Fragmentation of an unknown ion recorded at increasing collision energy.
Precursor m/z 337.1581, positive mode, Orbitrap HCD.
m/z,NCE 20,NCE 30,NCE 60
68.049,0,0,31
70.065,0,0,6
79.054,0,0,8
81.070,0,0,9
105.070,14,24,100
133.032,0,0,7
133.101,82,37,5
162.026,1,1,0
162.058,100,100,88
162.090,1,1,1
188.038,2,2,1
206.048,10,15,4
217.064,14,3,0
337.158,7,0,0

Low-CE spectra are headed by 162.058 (C6H12NO2S+); high-CE spectra are headed by 105.070 (C8H9+).
Question: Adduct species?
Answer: [M+H]+
Question: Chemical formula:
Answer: C17H24N2O3S
Question: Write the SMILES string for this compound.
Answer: CC(C)c1ccccc1CNC(=O)N1CC2CCS(=O)(=O)C2C1
